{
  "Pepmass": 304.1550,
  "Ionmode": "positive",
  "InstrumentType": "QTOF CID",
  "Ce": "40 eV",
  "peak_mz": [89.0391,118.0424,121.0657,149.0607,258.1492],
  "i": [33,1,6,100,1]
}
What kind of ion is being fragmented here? [M+H]+
Which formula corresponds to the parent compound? C17H21NO4
Annotate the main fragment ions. 149.0607 C9H9O2+; 121.0657 C8H9O+; 89.0391 C7H5+
What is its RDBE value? 8
Candidate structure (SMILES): COCc1ccc(C(=O)N2CC3CCCC3(C(=O)O)C2)cc1
